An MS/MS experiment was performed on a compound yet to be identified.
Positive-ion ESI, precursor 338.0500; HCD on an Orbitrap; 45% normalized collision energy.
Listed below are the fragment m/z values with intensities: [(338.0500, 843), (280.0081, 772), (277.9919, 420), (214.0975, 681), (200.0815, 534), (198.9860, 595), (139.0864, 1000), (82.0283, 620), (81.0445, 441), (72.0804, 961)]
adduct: [M+H]+
neutral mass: 337.0426
formula: C14H16BrN3O2
groups: alcohol; aniline nitrogen; benzene ring; pyrimidine; aryl bromide
smiles: CC(O)CN(C)c1cc(Oc2ccccc2Br)ncn1
